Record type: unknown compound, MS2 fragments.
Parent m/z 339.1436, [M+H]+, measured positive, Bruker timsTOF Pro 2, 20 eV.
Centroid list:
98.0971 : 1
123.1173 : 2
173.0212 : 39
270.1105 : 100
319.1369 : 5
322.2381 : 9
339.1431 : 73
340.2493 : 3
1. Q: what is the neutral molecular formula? C16H17F3N4O
2. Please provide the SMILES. O=C(c1ccc(C(F)F)c(F)c1)N1CCC(Cn2cncn2)CC1
